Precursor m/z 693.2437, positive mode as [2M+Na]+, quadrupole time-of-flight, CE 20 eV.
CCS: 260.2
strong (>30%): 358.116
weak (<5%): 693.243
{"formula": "C19H17N3O3", "fragments": "358.116 C19H17N3NaO3+"}
